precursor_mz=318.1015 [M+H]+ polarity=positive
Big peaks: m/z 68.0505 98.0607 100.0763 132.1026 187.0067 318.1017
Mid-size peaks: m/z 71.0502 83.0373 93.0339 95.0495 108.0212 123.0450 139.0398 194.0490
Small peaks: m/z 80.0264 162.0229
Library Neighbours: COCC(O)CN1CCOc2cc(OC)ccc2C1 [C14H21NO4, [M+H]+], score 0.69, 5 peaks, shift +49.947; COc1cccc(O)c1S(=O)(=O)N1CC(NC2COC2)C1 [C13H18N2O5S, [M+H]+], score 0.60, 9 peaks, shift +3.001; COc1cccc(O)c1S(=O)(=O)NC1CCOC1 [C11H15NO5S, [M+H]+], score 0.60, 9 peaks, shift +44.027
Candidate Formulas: C13H17ClFN3O3 (-0.1 ppm), C13H19NO6S (+2.9 ppm), C7H18ClFN7O2P (+3.2 ppm), C13H17ClF5N (-8.7 ppm); 53 CHNOPSFCl formulas within 10 ppm
Formula: C13H19NO6S
Smiles: COc1cccc(O)c1S(=O)(=O)N1CC(OC)C(OC)C1
Instrument: Bruker timsTOF Pro 2
Collision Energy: stepped 20/40/60 eV
Ccs: 162.7
